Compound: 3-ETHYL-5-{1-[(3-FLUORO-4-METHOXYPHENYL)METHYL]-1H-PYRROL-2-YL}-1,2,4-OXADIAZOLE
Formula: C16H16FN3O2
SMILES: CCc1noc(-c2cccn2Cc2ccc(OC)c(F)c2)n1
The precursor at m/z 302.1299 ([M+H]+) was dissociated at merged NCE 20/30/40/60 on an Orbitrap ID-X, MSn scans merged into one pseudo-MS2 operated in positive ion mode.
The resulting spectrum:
- 51.0229 ... 259 C4H3+
- 77.0384 ... 295 C6H5+
- 83.0602 ... 219
- 96.0369 ... 249 C6H5F+
- 139.0552 ... 1000 C8H8FO+
- 176.0819 ... 306 C9H10N3O+
- 302.1299 ... 122 C16H17FN3O2+
